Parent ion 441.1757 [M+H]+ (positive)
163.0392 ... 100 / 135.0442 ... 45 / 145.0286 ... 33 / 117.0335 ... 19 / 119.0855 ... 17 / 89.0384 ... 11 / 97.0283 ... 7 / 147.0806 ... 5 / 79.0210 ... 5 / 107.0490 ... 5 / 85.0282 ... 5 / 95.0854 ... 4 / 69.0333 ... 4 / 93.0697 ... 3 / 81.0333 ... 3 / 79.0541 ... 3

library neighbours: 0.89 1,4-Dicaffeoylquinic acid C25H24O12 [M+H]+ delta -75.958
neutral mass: 440.1682
formula: C21H28O10
instrument: Orbitrap ID-X
collision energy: NCE 60%
